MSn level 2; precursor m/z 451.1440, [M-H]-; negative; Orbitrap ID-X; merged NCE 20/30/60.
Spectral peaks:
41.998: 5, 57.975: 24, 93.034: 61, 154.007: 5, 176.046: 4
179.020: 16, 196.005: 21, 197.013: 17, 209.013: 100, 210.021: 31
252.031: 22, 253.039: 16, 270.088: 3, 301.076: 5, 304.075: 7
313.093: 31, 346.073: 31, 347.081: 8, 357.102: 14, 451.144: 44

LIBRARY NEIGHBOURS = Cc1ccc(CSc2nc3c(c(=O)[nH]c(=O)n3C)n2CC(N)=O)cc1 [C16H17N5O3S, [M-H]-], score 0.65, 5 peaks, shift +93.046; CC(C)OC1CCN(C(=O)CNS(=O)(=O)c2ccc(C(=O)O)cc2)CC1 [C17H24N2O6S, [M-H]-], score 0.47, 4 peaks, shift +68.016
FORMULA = C23H24N4O4S
DIAGNOSTIC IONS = 41.998 = cyanate
SMILES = Cn1c(=O)[nH]c(=O)c2c1nc(SCCc1ccccc1)n2CC(O)COc1ccccc1
NAME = 7-(2-hydroxy-3-phenoxypropyl)-3-methyl-8-[(2-phenylethyl)sulfanyl]-3,7-dihydro-1H-purine-2,6-dione
